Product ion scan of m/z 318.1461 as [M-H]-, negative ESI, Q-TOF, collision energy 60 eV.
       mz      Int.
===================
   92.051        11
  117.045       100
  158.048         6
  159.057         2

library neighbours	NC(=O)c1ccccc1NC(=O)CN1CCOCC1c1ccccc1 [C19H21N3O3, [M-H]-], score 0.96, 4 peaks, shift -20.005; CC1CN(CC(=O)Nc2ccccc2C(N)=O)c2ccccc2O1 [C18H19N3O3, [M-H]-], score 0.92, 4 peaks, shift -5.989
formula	C16H21N3O4
precursor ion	C16H20N3O4-
fragments	158.048 C9H6N2O-; 117.045 C7H5N2-; 92.051 C6H6N-
rdbe	8
name	rac-2-{2-[(4aR,8aR)-octahydropyrano[3,4-b][1,4]oxazin-1-yl]acetamido}benzamide
smiles	NC(=O)c1ccccc1NC(=O)CN1CCOC2COCCC21
